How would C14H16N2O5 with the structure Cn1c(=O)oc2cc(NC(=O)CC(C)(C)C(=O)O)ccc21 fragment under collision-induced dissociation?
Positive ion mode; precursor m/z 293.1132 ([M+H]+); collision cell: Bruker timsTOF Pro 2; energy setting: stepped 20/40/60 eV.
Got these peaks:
above 30% of base peak:
163.051	191.046	247.109	275.103
5-30%:
92.050	119.061	165.067	205.098
below 5%:
90.035	91.042
